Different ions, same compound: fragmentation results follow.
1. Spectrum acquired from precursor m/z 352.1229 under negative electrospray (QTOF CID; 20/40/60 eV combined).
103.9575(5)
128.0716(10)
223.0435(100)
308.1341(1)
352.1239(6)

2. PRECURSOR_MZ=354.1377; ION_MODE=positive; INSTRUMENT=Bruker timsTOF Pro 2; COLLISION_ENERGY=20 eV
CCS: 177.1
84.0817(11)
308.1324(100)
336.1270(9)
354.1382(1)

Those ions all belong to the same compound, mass 353.1302 from 352.1229 as [M-H]-; 353.1304 from 354.1377 as [M+H]+.
What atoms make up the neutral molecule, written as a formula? C17H23NO5S. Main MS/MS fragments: from the [M-H]- precursor, 223.0435 C11H11O3S-, 128.0716 C6H10NO2-, 103.9575 C2O3S-. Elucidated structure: O=S(=O)(CCCc1ccccc1)CC(=O)N1CCCCC1C(=O)O.
